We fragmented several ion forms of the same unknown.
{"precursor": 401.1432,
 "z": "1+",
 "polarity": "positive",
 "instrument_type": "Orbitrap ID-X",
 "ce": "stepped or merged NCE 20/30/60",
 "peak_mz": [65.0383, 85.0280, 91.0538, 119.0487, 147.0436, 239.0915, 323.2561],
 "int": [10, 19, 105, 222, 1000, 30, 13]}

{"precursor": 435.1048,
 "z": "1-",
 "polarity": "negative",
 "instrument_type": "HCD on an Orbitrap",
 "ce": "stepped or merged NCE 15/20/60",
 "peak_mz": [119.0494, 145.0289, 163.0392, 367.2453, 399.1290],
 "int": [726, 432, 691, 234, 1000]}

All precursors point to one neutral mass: 400.1359 from 401.1432 as [M+H]+; 400.1354 from 435.1048 as [M+Cl]-.
FORMULA	C18H24O10
FRAGMENTS	from the [M+Cl]- precursor, 399.1290 C18H23O10-, 163.0392 C9H7O3-, 145.0289 C9H5O2-, 119.0494 C8H7O-
CLASS	Lipids and lipid-like molecules / Glycerolipids
SMILES	O=C(C=Cc1ccc(O)cc1)OCC(O)COC1OC(CO)C(O)C(O)C1O
NAME	Regaloside A
